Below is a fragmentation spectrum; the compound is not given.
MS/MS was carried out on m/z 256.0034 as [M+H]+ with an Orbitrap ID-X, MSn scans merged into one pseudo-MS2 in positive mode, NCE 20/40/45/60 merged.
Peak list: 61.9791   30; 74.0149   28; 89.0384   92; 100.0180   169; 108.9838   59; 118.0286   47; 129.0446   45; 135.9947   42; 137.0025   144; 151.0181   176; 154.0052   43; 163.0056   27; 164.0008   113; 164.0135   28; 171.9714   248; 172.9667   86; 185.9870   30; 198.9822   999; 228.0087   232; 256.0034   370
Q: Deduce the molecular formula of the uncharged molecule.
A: C10H7Cl2N3O
Q: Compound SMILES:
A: O=C1CN2Cc3c(ccc(Cl)c3Cl)NC2=N1
Q: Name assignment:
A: anagrelide
